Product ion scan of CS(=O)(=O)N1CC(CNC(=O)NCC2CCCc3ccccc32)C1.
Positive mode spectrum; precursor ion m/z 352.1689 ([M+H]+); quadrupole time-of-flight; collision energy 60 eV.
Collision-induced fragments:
**intermediate (5-30%)** 143.086, 129.069
**dominant (30-100%)** 145.102, 130.078, 117.070, 115.054, 105.070, 91.054
CCS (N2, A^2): 175.3
